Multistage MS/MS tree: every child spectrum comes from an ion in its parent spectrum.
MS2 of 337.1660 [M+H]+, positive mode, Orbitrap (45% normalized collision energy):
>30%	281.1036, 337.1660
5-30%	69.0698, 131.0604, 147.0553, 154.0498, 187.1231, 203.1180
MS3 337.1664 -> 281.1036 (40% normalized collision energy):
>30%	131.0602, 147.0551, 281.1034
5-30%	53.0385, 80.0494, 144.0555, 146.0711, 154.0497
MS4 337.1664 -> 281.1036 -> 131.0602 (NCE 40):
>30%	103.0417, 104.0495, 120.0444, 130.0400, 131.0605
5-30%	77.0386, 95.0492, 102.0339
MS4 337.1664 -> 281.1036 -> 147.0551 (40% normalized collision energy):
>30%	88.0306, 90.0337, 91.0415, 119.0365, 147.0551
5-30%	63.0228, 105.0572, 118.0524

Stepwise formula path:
C19H21N4O2+ -(C4H8)-> C15H13N4O2+ -(C7H6N2O)-> C8H7N2O+
Formula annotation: C19H20N4O2. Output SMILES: c1cc(N2CCCCC2)ccc1-c1noc(-c2cc(C3CC3)on2)n1.
